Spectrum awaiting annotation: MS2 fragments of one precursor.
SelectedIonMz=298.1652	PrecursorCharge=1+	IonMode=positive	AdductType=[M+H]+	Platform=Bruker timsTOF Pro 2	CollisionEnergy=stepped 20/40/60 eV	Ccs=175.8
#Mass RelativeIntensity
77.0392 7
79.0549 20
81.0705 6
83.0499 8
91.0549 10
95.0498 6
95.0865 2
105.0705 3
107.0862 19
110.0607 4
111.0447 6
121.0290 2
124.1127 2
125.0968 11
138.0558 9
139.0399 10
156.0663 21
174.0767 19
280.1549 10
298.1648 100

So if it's [M+H]+, the molecule itself is 298.1652 - 1.0073 = 297.1579 Da.
How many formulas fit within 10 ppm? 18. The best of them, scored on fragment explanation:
C15H23NO5 +1.0 ppm, 95%
C16H19N5O -3.5 ppm, 56%
C16H24FNOS +5.6 ppm, 62%
C13H20FN5O2 -7.3 ppm, 66%
C14H24N3O2P -9.1 ppm, 66%
Given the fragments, C15H23NO5 is the most plausible formula (+1.0 ppm; RDBE 5).
Peak-by-peak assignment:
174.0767 C7H12NO4+, loss of C8H12O
156.0663 C7H10NO3+, loss of C8H14O2
125.0968 C8H13O+, loss of C7H11NO4
107.0862 C8H11+, loss of C7H13NO5
79.0549 C6H7+, loss of C9H17NO5
Give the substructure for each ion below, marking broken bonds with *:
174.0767 *NC(=O)C1=CC(O)C(O)C(O)C1
125.0968 *C1CCCC2OCCC12
Confirmed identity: (3R,4S,5R)-3,4,5-trihydroxy-N-(octahydro-1-benzofuran-4-yl)cyclohex-1-ene-1-carboxamide, C15H23NO5, OC1C=C(C(=O)NC2CCCC3OCCC23)CC(O)C1O
